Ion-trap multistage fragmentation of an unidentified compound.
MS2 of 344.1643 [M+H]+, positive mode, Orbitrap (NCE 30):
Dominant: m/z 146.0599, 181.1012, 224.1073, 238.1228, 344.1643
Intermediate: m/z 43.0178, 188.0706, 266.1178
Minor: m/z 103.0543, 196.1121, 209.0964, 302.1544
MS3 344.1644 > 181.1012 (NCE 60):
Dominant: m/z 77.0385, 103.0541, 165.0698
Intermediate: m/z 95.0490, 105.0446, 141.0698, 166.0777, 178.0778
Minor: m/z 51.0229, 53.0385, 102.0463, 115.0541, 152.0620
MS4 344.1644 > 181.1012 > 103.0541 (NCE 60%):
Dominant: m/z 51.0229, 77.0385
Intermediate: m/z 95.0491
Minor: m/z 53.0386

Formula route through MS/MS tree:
C23H22NO2+ -(C9H9NO2)-> C14H13+ -(C6H6)-> C8H7+
formula	C23H21NO2
smiles	c1cccc(C(C)(C(=O)Nc2cccc(C(C)=O)c2)c2ccccc2)c1
